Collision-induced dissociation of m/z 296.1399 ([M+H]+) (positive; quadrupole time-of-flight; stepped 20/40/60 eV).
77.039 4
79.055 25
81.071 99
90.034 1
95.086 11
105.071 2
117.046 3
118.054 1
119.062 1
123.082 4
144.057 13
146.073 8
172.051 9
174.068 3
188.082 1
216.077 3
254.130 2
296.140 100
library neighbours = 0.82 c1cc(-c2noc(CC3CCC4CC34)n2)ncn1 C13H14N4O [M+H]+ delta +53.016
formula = C17H17N3O2
fragments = 144.057 C8H6N3+; 81.071 C6H9+; 79.055 C6H7+
groups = amide, lactam, nitrile, benzene ring
smiles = C(=O)(CC1CCC2CC12)N1CC(=O)Nc2ccc(C#N)cc21
name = 4-(2-{bicyclo[3.1.0]hexan-2-yl}acetyl)-2-oxo-1,2,3,4-tetrahydroquinoxaline-6-carbonitrile
